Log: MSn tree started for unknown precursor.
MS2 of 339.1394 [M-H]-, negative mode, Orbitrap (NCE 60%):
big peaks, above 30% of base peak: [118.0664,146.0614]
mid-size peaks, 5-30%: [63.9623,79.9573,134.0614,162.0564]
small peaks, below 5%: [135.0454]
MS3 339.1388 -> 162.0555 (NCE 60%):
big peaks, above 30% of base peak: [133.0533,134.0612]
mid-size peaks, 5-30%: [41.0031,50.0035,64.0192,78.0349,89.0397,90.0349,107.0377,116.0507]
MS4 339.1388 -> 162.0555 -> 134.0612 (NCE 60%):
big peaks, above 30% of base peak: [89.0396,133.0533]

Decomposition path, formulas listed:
C16H23N2O4S- -(C7H15NO2S)-> C9H8NO2- -(CO)-> C8H8NO-
FORMULA: C16H24N2O4S
NAME: 3-(3-{[cyclohexyl(methyl)sulfamoyl]amino}phenyl)propanoic acid
SMILES: CN(C1CCCCC1)S(=O)(=O)Nc1cccc(CCC(=O)O)c1
